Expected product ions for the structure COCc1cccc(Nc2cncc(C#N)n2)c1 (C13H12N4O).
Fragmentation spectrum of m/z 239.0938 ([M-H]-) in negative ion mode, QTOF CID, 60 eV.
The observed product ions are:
92.0254 4
115.0301 2
119.0359 3
130.0525 9
131.0605 6
154.0533 8
169.0392 2
179.0498 4
180.0568 4
191.0359 3
205.0512 8
206.0604 100
